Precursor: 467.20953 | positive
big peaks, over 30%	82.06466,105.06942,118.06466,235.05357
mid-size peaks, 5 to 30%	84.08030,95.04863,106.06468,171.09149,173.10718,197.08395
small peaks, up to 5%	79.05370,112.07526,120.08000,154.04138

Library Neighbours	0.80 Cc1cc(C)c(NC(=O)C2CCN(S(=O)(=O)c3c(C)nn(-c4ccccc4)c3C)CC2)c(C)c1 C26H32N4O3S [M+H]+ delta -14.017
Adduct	[M+H]+
Formula	C25H30N4O3S
Fragments	235.05357 C11H11N2O2S+; 173.10718 C11H13N2+; 171.09149 C11H11N2+; 118.06466 C8H8N+; 106.06468 C7H8N+; 105.06942 C8H9+; 84.08030 C5H10N+; 82.06466 C5H8N+
Diagnostic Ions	84.08030 = tetrahydropyridinium (piperidine type)
Smiles	Cc1nn(-c2ccccc2)c(C)c1S(=O)(=O)N1CCC(C(=O)NCCc2ccccc2)CC1
Instrument	Orbitrap ID-X
Collision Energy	NCE 60
